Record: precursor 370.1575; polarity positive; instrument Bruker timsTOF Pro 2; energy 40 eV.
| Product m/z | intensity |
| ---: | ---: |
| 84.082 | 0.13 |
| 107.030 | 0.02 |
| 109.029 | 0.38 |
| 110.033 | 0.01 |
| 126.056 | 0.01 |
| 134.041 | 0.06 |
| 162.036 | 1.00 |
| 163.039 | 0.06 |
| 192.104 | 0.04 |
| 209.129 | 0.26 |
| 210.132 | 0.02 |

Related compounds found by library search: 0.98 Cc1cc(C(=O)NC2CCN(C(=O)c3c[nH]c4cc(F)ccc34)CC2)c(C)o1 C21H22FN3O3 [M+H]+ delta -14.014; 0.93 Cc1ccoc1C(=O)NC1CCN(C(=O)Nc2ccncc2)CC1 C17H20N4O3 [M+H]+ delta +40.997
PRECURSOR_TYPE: [M+H]+
Neutral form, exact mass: 369.1489
Empirical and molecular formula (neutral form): C20H20FN3O3
Identity: N-[1-(6-fluoro-1H-indole-3-carbonyl)piperidin-4-yl]-2-methylfuran-3-carboxamide
Structure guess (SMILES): Cc1occc1C(=O)NC1CCN(C(=O)c2c[nH]c3cc(F)ccc23)CC1
